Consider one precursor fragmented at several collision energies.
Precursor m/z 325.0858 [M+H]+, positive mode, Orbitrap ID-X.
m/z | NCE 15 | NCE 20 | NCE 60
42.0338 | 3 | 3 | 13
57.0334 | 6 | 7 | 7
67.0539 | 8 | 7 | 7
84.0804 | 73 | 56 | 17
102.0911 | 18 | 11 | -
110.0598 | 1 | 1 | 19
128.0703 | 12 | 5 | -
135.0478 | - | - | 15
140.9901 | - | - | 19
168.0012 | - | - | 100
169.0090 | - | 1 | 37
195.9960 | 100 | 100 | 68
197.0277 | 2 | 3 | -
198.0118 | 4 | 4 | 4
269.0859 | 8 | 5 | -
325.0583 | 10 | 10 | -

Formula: C14H14ClFN4O2
Smiles: O=C(c1cn(-c2cccc(Cl)c2F)nn1)N1CC(O)(CC)C1
